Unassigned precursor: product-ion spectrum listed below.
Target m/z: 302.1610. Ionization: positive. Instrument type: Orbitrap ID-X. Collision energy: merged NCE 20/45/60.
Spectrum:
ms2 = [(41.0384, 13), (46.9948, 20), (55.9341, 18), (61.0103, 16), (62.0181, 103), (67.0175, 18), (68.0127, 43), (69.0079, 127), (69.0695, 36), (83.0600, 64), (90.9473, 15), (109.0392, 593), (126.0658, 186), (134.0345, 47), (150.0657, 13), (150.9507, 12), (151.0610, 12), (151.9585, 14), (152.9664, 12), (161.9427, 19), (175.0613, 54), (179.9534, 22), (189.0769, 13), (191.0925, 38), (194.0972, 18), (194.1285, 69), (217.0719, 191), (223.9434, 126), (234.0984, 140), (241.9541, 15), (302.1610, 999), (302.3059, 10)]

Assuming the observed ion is [M+H]+, M is 302.1610 - 1.0073 = 301.1537 Da.
At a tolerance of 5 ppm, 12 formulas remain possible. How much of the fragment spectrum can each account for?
C15H19N5O2 -0.5 ppm, 80%
C15H27NOS2 +1.1 ppm, 31%
C12H20FN5O3 -4.3 ppm, 58%
The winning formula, C15H19N5O2, shows a -0.5 ppm deviation and RDBE 9.
Given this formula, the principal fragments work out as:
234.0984 C10H12N5O2+, loss of C5H8
217.0719 C10H9N4O2+, loss of C5H11N
194.1285 C10H16N3O+, loss of C5H4N2O
126.0658 C5H8N3O+, loss of C10H12N2O
109.0392 C5H5N2O+, loss of C10H15N3O
Possible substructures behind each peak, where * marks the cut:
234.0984 *NC(=O)c1cnn(-c2nc(=O)cc(C)[nH]2)c1C
217.0719 *C(=O)c1cnn(-c2nc(=O)cc(C)[nH]2)c1C
194.1285 *n1ncc(C(=O)NC2CCCC2)c1C
126.0658 *NC(=O)c1cnn(*)c1C
Our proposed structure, Cc1cc(=O)nc(-n2ncc(C(=O)NC3CCCC3)c2C)[nH]1, matches the formula C15H19N5O2.
A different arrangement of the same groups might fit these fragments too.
